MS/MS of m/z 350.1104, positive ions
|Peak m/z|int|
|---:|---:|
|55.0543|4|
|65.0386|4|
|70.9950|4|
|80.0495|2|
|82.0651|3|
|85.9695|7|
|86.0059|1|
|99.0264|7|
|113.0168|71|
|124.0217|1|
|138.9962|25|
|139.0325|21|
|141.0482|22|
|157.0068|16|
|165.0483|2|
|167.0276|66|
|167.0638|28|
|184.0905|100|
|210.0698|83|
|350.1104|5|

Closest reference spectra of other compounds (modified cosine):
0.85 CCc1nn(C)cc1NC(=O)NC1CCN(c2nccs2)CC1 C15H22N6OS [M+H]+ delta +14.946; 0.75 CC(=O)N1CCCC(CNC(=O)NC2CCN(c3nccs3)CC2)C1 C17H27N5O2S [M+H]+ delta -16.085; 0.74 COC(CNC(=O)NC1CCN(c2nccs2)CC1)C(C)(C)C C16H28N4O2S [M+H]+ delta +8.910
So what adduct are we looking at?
[M+H]+
Neutral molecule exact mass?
349.1031
Which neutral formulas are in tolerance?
C15H19N5OS2 (+0.1 ppm), C9H18F3N5O4S (-0.1 ppm), C14H15N5O6 (+2.6 ppm); 46 CHNOPSFCl formulas within 5 ppm
Formula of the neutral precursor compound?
C15H19N5OS2
Main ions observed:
210.0698 C9H12N3OS+, 184.0905 C8H14N3S+, 167.0638 C8H11N2S+, 167.0276 C7H7N2OS+, 141.0482 C6H9N2S+, 139.0325 C6H7N2S+, 138.9962 C5H3N2OS+, 113.0168 C4H5N2S+
Enter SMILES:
O=C(Nc1nc(C2CC2)cs1)NC1CCN(c2nccs2)CC1
Instrument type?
Orbitrap ID-X
CE:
NCE 15/20/60 merged
